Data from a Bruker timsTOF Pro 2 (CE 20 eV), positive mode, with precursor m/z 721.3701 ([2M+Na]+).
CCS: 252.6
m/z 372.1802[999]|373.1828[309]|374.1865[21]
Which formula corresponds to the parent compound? C20H23N5O.
